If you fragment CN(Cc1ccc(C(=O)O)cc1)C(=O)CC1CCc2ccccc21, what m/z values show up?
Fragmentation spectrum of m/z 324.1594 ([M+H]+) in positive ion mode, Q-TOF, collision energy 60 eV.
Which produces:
Mz 77.039, int 12.4 / Mz 79.055, int 3.7 / Mz 91.055, int 36.3 / Mz 107.050, int 59.6 / Mz 115.055, int 72.6 / Mz 117.071, int 100.0 / Mz 135.045, int 14.1
CCS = 179.8
